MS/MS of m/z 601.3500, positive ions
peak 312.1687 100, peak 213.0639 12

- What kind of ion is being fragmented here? [2M+Na]+
- Formula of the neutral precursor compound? C16H23N3O2
- For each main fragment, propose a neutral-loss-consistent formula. 312.1687 C16H23N3NaO2+; 213.0639 C10H10N2NaO2+
- Identify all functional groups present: amide; urea; benzene ring; piperidine
- Elucidated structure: NC(=O)c1cccc(CCNC(=O)N2CCC(C)CC2)c1
- What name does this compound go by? N-[2-(3-carbamoylphenyl)ethyl]-4-methylpiperidine-1-carboxamide
- MS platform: Bruker timsTOF Pro 2
- CE: 20/40/60 eV combined
- CCS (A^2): 239.9
